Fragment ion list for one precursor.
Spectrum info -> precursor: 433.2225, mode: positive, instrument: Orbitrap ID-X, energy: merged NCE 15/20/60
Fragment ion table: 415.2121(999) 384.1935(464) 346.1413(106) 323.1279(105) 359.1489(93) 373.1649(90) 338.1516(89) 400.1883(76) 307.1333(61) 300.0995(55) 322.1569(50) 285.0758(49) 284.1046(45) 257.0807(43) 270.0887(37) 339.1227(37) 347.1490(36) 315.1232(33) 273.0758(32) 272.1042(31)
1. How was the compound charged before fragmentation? [M+H]+
2. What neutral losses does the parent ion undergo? H2O (water) to 415.2121
3. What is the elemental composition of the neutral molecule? C24H32O7
4. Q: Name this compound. Schisandrin
5. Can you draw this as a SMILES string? COc1cc2c(c(OC)c1OC)-c1c(cc(OC)c(OC)c1OC)CC(C)(O)C(C)C2
